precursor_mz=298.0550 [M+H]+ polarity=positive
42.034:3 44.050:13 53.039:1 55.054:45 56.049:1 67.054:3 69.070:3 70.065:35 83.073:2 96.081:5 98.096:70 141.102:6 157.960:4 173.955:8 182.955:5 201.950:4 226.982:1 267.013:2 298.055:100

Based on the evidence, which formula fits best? C12H16BrN3O
Fragment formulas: 98.096 C6H12N+, 70.065 C4H8N+, 55.054 C4H7+
RDB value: 6
Can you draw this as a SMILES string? CN1CCC(NC(=O)c2ncccc2Br)CC1
Which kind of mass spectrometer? Orbitrap ID-X
Energy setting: NCE 20/30/45/60 merged
